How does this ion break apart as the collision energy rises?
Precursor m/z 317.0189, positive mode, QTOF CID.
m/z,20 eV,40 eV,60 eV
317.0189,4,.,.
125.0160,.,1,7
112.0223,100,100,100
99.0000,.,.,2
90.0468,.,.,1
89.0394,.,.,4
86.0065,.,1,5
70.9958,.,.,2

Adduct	[M+H]+
Formula	C12H13ClN2O2S2
Smiles	Cc1ccc(Cl)c(S(=O)(=O)NC(C)c2nccs2)c1
Name	2-chloro-5-methyl-N-[(1S)-1-(1,3-thiazol-2-yl)ethyl]benzene-1-sulfonamide
